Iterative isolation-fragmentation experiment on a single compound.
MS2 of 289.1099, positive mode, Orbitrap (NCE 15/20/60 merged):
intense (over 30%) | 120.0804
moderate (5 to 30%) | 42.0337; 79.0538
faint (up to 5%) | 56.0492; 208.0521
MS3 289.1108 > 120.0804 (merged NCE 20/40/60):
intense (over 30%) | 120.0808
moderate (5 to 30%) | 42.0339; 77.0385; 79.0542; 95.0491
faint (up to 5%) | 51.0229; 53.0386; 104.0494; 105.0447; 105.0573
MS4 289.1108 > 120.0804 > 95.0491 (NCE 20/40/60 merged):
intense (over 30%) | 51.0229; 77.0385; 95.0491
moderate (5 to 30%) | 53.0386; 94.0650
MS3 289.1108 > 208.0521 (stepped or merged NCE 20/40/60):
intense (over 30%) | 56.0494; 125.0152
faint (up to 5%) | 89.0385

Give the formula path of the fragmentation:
C16H18ClN2O+ -(C8H8ClNO)-> C8H10N+
C16H18ClN2O+ -(C5H7N)-> C11H11ClNO+
Q: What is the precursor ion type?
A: [M+H-H2O]+
Q: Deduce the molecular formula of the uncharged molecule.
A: C16H19ClN2O2
Q: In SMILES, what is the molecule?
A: Cn1cccc1C(O)CCNC(=O)Cc1ccccc1Cl
